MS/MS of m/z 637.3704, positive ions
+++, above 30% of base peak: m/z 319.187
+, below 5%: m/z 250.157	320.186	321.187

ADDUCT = [2M+H]+
NEUTRAL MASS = 318.1804
FORMULA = C15H22N6O2
PRECURSOR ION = C30H45N12O4+
FRAGMENTS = 319.187 C15H23N6O2+
INSTRUMENT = Bruker timsTOF Pro 2
COLLISION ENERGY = 20 eV
CCS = 242.1
